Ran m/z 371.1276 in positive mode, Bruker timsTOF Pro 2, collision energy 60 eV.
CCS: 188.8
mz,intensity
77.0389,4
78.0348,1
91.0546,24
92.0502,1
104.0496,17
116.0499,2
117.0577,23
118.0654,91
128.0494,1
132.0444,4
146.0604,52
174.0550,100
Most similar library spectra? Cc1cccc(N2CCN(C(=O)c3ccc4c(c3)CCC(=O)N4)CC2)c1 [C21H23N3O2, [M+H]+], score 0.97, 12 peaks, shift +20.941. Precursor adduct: [M+H]+. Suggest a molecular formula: C19H19ClN4O2. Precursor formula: C19H20ClN4O2+. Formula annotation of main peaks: 174.0550 C10H8NO2+, 146.0604 C9H8NO+, 118.0654 C8H8N+, 117.0577 C8H7N+, 91.0546 C7H7+. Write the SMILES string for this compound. O=C1CCc2cc(C(=O)N3CCN(c4ccc(Cl)cn4)CC3)ccc2N1. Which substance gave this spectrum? 6-[4-(5-chloropyridin-2-yl)piperazine-1-carbonyl]-1,2,3,4-tetrahydroquinolin-2-one.
